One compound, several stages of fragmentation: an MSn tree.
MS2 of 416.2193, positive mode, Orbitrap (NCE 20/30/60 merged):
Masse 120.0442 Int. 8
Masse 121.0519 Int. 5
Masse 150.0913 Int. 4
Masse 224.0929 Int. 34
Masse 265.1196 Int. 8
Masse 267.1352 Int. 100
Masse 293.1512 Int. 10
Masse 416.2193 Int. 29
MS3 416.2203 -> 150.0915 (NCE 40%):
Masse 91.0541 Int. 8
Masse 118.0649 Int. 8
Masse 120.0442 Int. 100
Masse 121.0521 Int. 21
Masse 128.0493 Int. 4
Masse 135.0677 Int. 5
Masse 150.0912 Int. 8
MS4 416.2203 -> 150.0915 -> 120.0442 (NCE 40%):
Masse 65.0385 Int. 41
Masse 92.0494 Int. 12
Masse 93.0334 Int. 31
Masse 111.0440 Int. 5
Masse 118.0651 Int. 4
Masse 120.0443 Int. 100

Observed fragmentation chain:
C23H26N7O+ -(C14H14N6)-> C9H12NO+ -(C2H6)-> C7H6NO+
Which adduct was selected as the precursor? [M+H]+
Predicted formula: C23H25N7O
Structure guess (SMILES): COc1ccccc1N1CCN(c2nc(Nc3ccccc3)c3cnn(C)c3n2)CC1
